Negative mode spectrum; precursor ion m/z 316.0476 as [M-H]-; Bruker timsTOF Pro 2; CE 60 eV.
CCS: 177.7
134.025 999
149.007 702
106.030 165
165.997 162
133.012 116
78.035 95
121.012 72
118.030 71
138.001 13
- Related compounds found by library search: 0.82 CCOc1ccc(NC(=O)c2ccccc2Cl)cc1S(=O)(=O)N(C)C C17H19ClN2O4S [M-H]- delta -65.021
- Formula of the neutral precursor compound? C16H15NO2S2
- Write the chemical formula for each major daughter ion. 165.997 C7H4NO2S-; 149.007 C8H5OS-; 133.012 C8H5S-
- Which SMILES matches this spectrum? CS(=O)c1ccc(NC(=O)C2CSc3ccccc32)cc1
